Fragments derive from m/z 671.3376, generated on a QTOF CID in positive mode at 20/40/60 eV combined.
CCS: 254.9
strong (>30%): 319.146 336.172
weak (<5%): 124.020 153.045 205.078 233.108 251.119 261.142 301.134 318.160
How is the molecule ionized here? [2M+H]+
Predicted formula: C17H22FN3O3
MS2 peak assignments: 336.172 C17H23FN3O3+; 319.146 C17H20FN2O3+; 124.020 C6H3FNO+
Which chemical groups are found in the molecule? amide, pyridine, piperidine, aryl fluoride
SMILES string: NC(=O)C1CCOC1CC1CCN(C(=O)c2ccncc2F)CC1
